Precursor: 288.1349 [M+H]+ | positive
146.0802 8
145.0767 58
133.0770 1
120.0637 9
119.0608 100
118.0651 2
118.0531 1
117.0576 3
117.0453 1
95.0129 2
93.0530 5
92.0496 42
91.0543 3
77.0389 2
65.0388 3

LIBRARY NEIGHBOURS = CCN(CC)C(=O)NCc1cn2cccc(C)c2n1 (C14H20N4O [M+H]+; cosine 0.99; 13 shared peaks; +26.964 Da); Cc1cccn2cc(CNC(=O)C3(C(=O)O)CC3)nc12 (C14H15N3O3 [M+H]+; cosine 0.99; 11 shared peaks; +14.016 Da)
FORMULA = C15H17N3O3
FRAGMENTS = 145.0767 C9H9N2+; 119.0608 C7H7N2+
RDBE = 9
SMILES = C(=O)(OC)C1(C(=O)NCc2cn3cccc(C)c3n2)CC1
INSTRUMENT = Bruker timsTOF Pro 2
COLLISION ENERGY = 60 eV
CCS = 166.9
